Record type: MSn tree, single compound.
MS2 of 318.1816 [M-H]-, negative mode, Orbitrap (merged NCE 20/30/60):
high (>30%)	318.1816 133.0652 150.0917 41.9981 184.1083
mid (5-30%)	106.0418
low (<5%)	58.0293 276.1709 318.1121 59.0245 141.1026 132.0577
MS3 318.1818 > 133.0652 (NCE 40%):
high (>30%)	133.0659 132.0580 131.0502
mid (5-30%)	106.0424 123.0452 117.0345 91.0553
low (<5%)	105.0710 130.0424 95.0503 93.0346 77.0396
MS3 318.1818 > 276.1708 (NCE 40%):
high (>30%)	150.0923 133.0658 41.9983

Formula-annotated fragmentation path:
C17H24N3O3- -(C8H15N3O2)-> C9H9O-
C17H24N3O3- -(C2H2O)-> C15H22N3O2-
1. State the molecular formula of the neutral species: C17H25N3O3
2. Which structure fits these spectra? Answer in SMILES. CC(=O)N1CCC(NC(=O)NC(C)Cc2ccc(O)cc2)CC1
3. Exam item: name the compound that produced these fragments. 1-(1-acetylpiperidin-4-yl)-3-[1-(4-hydroxyphenyl)propan-2-yl]urea
